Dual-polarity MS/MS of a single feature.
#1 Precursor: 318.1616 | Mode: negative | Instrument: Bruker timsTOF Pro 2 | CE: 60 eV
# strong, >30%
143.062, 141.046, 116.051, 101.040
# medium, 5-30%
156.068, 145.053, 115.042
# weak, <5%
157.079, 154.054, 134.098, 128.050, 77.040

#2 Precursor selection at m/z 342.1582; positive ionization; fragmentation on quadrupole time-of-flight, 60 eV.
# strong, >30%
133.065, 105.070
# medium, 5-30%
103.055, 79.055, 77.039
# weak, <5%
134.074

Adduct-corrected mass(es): 319.1689 from 318.1616 as [M-H]-; 319.1690 from 342.1582 as [M+Na]+.
formula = C20H21N3O
fragments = from the [M-H]- precursor, 143.062 C9H7N2-, 141.046 C9H5N2-, 116.051 C8H6N-, 115.042 C8H5N-, 101.040 C8H5-
smiles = CCc1cccc(C)c1NC(=O)Cn1cc(-c2ccccc2)cn1
name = N-(2-ethyl-6-methylphenyl)-2-(4-phenyl-1H-pyrazol-1-yl)acetamide
